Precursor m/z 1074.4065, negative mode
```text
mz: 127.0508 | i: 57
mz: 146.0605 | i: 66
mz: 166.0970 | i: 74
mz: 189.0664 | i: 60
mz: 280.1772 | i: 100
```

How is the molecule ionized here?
[M+Cl]-
Neutral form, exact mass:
1039.4368
Neutral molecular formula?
C46H65N13O11S2
SMILES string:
NCCCCC(NC(=O)C1CCCN1C(=O)C1CSSCC(N)C(=O)NC(Cc2ccccc2)C(=O)NC(Cc2ccccc2)C(=O)NC(CCC(N)=O)C(=O)NC(CC(N)=O)C(=O)N1)C(=O)NCC(N)=O
Identity:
Felypressin
Which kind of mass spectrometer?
Orbitrap ID-X
Energy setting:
NCE 60
